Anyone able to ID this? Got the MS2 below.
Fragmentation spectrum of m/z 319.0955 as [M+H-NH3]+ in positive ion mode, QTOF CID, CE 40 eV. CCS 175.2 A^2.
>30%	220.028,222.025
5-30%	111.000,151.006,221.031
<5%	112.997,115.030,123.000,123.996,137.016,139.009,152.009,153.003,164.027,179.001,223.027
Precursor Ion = C15H16ClN4O2+
Formula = C15H18ClN5O2
Rdbe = 9
Groups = amide; benzene ring; aryl chloride
Smiles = Cc1nn(-c2cccc(Cl)c2)nc1C(=O)N(CC(N)=O)C(C)C
